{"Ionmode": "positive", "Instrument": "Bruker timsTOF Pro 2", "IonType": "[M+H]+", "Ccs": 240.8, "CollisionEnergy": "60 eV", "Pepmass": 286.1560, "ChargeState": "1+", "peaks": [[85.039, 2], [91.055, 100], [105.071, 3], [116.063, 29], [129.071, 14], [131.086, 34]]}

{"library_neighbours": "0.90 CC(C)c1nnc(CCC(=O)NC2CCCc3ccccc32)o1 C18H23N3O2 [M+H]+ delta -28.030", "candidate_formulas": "C7H21FN7O2P (+3.1 ppm), C16H19N3O2 (+3.5 ppm), C12H25ClFNO3 (-6.9 ppm); 20 CHNOPSFCl formulas within 10 ppm", "formula": "C16H19N3O2", "fragments": "131.086 C10H11+; 116.063 C9H8+; 91.055 C7H7+", "diagnostic_ions": "91.055 = benzyl/tropylium", "smiles": "Cc1nnc(CCC(=O)NC2CCCc3ccccc32)o1"}
